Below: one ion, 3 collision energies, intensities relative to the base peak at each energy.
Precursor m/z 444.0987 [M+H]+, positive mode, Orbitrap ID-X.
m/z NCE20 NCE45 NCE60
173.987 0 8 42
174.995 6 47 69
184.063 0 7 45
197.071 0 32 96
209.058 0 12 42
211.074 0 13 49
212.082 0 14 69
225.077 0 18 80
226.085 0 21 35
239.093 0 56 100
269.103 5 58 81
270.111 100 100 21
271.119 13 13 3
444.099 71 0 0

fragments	271.119 C14H15N4O2+, 269.103 C14H13N4O2+, 239.093 C13H11N4O+, 225.077 C12H9N4O+, 173.987 C7H6Cl2N+
formula	C21H19Cl2N5O2
smiles	CC(Oc1ccc2[nH]nc(C=Cc3cnn(CCO)c3)c2c1)c1c(Cl)cncc1Cl
